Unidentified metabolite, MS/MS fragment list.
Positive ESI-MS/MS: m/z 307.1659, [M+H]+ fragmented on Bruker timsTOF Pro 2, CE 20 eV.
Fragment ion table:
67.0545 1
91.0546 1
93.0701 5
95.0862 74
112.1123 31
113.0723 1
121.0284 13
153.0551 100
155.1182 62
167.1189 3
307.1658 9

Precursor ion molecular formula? C16H23N2O4+. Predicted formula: C16H22N2O4. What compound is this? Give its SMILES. COC(=O)c1cc(CNC(=O)NC(C2CC2)C2CC2)oc1C.
